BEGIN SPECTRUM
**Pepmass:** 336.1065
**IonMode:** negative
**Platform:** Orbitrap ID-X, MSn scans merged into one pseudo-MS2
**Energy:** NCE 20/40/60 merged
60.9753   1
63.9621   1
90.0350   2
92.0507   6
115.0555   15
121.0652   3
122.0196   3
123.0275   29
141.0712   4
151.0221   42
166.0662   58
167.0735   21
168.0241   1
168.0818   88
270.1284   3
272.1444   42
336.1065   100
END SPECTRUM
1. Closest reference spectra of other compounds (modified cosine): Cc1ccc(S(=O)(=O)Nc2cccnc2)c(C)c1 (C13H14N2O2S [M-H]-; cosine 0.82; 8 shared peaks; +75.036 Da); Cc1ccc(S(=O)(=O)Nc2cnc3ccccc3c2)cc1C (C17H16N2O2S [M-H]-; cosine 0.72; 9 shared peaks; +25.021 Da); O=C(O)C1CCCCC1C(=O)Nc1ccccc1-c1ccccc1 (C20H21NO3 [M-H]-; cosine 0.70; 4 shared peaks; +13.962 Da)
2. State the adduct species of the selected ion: [M-H]-
3. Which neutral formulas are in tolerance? C20H19NO2S (+0.4 ppm), C13H19N7S2 (-1.7 ppm), C15H19F4NOS (+4.2 ppm); 31 CHNOPSFCl formulas within 5 ppm
4. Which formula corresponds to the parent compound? C20H19NO2S
5. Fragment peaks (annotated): 168.0818 C12H10N-, 166.0662 C12H8N-, 151.0221 C8H7OS-
6. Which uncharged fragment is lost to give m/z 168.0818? C8H8O2S
7. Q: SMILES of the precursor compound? Cc1ccc(S(=O)(=O)Nc2ccc(-c3ccccc3)cc2)c(C)c1
8. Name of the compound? N-[1,1'-biphenyl]-4-yl-2,4-dimethylbenzenesulfonamide
